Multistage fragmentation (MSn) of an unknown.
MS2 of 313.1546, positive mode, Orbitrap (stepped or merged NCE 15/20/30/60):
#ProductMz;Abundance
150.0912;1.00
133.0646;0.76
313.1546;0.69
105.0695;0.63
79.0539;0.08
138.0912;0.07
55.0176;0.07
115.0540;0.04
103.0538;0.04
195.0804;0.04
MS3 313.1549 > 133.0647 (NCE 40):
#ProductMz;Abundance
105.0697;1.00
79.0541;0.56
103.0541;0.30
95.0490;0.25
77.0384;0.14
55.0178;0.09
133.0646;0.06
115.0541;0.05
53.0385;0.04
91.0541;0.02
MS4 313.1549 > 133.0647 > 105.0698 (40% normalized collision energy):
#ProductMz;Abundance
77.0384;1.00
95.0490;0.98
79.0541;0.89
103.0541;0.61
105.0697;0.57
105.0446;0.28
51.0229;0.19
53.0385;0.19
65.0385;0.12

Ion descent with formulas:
C18H21N2O3+ -(C9H12N2O2)-> C9H9O+ -(CO)-> C8H9+
{"adduct": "[M+H-H2O]+", "formula": "C18H22N2O4", "smiles": "CCOc1ccc(NC(=O)NCC2(O)CCCc3occc32)cc1"}
